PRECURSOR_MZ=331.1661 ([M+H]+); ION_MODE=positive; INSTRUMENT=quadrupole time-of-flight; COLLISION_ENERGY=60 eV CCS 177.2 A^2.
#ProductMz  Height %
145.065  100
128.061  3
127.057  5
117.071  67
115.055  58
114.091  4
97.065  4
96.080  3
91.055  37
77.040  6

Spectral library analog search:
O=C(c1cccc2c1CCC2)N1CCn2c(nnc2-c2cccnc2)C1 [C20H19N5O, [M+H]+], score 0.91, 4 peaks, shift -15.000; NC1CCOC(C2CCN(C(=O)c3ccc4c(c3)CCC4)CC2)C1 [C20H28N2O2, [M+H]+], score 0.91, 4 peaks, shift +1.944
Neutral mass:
330.1580
Formula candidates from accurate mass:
C15H23FN2O5 (-0.8 ppm), C19H18N6 (-1.4 ppm), C18H22N2O4 (+2.6 ppm), C16H27FN2S2 (-3.5 ppm), C11H27N2O7P (+9.8 ppm); 48 CHNOPSFCl formulas within 10 ppm
Which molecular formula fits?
C18H22N2O4
Ion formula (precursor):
C18H23N2O4+
Annotated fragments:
145.065 C10H9O+, 117.071 C9H9+, 115.055 C9H7+, 114.091 C6H12NO+, 97.065 C6H9O+, 91.055 C7H7+, 77.040 C6H5+
2D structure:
CC(C(=O)NCC1(C(N)=O)CCOCC1)c1cc2ccccc2o1
Best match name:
4-{[2-(1-benzofuran-2-yl)propanamido]methyl}oxane-4-carboxamide
